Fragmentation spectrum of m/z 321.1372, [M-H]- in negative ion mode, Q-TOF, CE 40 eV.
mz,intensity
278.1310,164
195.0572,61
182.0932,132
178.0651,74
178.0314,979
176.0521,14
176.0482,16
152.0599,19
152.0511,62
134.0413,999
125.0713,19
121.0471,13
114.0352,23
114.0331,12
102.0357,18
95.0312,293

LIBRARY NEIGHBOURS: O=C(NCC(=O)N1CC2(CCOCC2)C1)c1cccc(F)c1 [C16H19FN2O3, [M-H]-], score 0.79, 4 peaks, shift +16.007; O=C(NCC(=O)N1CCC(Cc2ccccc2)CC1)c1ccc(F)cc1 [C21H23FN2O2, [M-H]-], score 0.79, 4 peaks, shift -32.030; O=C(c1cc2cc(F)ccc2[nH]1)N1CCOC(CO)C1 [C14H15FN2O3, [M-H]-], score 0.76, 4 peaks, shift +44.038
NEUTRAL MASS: 322.1441
FORMULA: C15H19FN4O3
PRECURSOR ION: C15H18FN4O3-
SMILES: NC(=O)N1CCCN(C(=O)CNC(=O)c2cccc(F)c2)CC1
